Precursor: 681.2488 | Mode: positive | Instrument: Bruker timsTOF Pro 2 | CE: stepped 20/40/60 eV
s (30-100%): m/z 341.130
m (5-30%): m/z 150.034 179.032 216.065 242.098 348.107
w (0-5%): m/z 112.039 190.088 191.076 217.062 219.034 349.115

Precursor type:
[2M+H]+
What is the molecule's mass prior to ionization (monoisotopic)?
340.1223
Which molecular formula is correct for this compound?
C19H17FN2O3
Identify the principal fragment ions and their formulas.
341.130 C19H18FN2O3+; 242.098 C15H13FNO+; 216.065 C12H10NO3+
Inferred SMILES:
Cc1cc(F)ccc1NC(=O)c1ccc(CN2C(=O)CCC2=O)cc1
